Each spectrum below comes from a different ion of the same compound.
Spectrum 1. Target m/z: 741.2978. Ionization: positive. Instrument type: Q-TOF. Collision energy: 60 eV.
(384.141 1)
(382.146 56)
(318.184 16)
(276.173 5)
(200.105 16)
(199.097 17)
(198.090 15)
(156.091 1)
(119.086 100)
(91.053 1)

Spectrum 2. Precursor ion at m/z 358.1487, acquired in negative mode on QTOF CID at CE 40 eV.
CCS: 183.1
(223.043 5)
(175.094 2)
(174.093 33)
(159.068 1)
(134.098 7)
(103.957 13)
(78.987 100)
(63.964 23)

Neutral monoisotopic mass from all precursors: 359.1543 from 741.2978 as [2M+Na]+; 359.1560 from 358.1487 as [M-H]-.
formula: C20H25NO3S
fragments: from the [M-H]- precursor, 174.093 C11H12NO-; 134.098 C9H12N-; 103.957 C2O3S-; 78.987 CH3O2S-; 63.964 O2S-
smiles: Cc1ccc(C)c(CS(=O)(=O)CC(=O)Nc2cccc(C(C)C)c2)c1
